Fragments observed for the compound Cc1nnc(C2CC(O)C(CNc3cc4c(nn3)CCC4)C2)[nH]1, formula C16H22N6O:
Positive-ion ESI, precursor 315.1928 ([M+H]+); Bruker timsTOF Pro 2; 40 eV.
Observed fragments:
tall [above 30% of base peak]: 134.0719 [C7H8N3+], 136.0873 [C7H10N3+], 148.0876 [C8H10N3+], 162.1031 [C9H12N3+]. medium [5-30%]: 84.0562 [C3H6N3+], 121.0765 [C7H9N2+], 147.0796, 150.1028 [C8H12N3+], 297.1830 [C16H21N6+]. short [below 5%]: 94.0655 [C6H8N+], 96.0562 [C4H6N3+], 315.1927 [C16H23N6O+].
